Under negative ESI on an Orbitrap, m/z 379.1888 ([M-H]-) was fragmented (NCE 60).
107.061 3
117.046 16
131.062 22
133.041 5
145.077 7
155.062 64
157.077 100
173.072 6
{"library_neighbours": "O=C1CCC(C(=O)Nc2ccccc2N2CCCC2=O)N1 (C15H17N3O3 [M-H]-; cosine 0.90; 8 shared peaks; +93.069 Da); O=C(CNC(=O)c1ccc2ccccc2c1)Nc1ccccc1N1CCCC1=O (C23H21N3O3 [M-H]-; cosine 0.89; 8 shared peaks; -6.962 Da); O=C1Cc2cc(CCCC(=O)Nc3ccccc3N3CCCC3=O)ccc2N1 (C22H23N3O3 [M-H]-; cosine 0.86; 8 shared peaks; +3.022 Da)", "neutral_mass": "380.1961", "candidate_formulas": "C20H24N6O2 (0.0 ppm), C12H25F5N6O2 (+0.4 ppm), C22H27F3O2 (-0.6 ppm), C19H28N2O6 (+3.5 ppm), C17H30F2N2O3S (+4.1 ppm); 32 CHNOPSFCl formulas within 5 ppm", "formula": "C20H24N6O2", "smiles": "O=C(Nc1ccccc1N1CCCC1=O)NC1CCCN(c2ncccn2)C1"}
